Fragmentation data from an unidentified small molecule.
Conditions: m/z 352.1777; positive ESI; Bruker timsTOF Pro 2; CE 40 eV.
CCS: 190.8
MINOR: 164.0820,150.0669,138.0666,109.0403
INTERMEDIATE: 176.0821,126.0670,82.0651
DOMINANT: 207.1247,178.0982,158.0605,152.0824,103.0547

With [M+H]+ as the ion type, we get M = 352.1777 - 1.0073 = 351.1704.
Entry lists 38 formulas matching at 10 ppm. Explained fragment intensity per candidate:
C14H24F3N5S -0.1 ppm, 100%
C16H22FN5O3 -0.7 ppm, 100%
C17H26N3O3P -2.1 ppm, 100%
C19H21N5O2 +2.6 ppm, 100%
C17H20F3N5 +9.5 ppm, 100%
No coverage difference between C19H21N5O2 and C17H20F3N5 was observed; formula = C19H21N5O2 (+2.6 ppm, RDBE 12).
Sub-formulas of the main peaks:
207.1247 C10H15N4O+, loss of C9H7NO
178.0982 C9H12N3O+, loss of C10H10N2O
176.0821 C9H10N3O+, loss of C10H12N2O
164.0820 C8H10N3O+, loss of C11H12N2O
158.0605 C10H8NO+, loss of C9H14N4O
152.0824 C7H10N3O+, loss of C12H12N2O
150.0669 C7H8N3O+, loss of C12H14N2O
126.0670 C5H8N3O+, loss of C14H14N2O
82.0651 C5H8N+, loss of C14H14N4O2
For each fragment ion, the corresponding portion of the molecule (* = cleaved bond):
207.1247 *CN1CCN(c2nccc(OC)n2)CC1
178.0982 *CCN(CC*)c1nccc(OC)n1
176.0821 *CCN(CC*)c1nccc(OC)n1
158.0605 *Cc1ncc(-c2ccccc2)o1
We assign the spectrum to 4-methoxy-2-{4-[(5-phenyl-1,3-oxazol-2-yl)methyl]piperazin-1-yl}pyrimidine, formula C19H21N5O2, SMILES COc1ccnc(N2CCN(Cc3ncc(-c4ccccc4)o3)CC2)n1.
